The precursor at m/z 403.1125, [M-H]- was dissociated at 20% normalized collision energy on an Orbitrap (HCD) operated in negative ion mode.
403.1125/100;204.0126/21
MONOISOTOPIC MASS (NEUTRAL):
404.1206
Candidate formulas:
C13H16ClF3N10 (-0.6 ppm), C16H20N8OS2 (-0.9 ppm), C20H21FN2O4S (-2.1 ppm); 93 CHNOPSFCl formulas within 5 ppm
Which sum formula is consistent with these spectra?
C20H21FN2O4S
Peak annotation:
204.0126 C10H6NO2S-
Which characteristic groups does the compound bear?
amide; methoxy; sulfonamide; benzene ring; piperidine; pyrrolidine; aryl fluoride
Which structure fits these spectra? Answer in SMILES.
COc1ccc(F)cc1S(=O)(=O)N1CC2CC(NC(=O)c3ccccc3)C1C2
